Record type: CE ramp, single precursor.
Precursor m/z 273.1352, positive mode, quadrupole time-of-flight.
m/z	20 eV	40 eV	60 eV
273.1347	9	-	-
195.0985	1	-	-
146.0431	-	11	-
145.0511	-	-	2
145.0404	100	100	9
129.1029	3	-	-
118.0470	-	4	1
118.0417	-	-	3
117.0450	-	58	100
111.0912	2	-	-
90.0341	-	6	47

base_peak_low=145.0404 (C8H5N2O+); base_peak_high=117.0450 (C7H5N2+)
Give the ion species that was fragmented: [M+H]+
What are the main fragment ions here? 145.0404 C8H5N2O+, 117.0450 C7H5N2+
Q: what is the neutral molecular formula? C14H16N4O2
Any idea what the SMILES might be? CC(=O)NC1CCN(C(=O)c2ccc3nc[nH]c3c2)C1
